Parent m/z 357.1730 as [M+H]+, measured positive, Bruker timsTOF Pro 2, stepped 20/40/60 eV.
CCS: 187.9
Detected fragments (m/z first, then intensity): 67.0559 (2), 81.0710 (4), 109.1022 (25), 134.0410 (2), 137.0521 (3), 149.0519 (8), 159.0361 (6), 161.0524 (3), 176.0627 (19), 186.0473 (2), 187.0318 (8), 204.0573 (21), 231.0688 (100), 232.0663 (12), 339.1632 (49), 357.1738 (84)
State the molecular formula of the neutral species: C19H21FN4O2
Structure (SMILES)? c1(F)ccc(-n2ncc3c(=O)n(CC4(O)CCC(C)CC4)cnc32)cc1
Substance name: 1-(4-fluorophenyl)-5-[(1-hydroxy-4-methylcyclohexyl)methyl]-1H,4H,5H-pyrazolo[3,4-d]pyrimidin-4-one
